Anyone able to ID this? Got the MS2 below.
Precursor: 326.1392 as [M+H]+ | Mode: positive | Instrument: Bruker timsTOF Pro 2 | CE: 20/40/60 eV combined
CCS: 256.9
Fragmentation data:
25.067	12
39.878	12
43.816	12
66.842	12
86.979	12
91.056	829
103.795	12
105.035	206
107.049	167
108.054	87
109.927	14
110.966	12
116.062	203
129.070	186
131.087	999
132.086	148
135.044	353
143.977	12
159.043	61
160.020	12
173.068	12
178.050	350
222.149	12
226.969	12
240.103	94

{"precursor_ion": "C19H20NO4+", "formula": "C19H19NO4", "smiles": "O=C(O)c1ccc(CNC(=O)C2CCOC2c2ccccc2)cc1"}
